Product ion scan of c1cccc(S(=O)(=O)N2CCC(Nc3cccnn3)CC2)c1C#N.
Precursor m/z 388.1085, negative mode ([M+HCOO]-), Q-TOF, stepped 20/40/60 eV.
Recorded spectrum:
342.1028: 100, 165.9966: 17, 102.0347: 16, 148.0882: 7, 278.1406: 7, 120.0574: 4, 177.1146: 3, 94.0414: 3
